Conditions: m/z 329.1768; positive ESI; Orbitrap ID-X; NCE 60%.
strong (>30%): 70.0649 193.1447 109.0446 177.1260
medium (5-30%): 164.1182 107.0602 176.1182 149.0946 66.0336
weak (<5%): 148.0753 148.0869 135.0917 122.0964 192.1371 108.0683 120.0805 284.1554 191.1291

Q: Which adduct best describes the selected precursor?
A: [M+H]+
Q: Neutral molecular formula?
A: C18H21FN4O
Q: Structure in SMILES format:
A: Cc1cc(N2CCCC2)nc(CNC(=O)Cc2ccc(F)cc2)n1
